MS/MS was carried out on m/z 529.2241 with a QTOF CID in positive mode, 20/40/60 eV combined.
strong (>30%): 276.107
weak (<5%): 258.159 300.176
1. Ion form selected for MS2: [2M+Na]+
2. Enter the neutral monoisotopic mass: 253.1175
3. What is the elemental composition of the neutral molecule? C10H15N5O3
